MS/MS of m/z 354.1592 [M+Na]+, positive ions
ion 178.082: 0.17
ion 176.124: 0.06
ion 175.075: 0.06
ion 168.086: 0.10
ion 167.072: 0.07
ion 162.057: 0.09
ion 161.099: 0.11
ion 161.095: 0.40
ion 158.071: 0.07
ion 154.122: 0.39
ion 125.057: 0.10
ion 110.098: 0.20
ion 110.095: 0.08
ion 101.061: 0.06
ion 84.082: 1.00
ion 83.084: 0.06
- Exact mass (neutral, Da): 331.1696
- Possible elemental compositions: C18H22FN3O2 (+1.1 ppm), C13H23ClFN7 (+3.7 ppm), C17H27ClFNO2 (-4.4 ppm), C16H21F4N3 (+8.5 ppm); 35 CHNOPSFCl formulas within 10 ppm
- Composition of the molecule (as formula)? C18H22FN3O2
- Fragmentation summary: 161.095 C9H14NaO+, 110.098 C7H12N+, 110.095 C5H13NNa+, 84.082 C5H10N+
- Substructures: tertiary amine, benzene ring, aryl fluoride
- Give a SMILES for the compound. Cc1ccc(-c2noc(CN(CC3CCOC3)C3CC3)n2)cc1F
- Instrument: Bruker timsTOF Pro 2
- Collision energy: 40 eV
- Collision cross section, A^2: 187.4
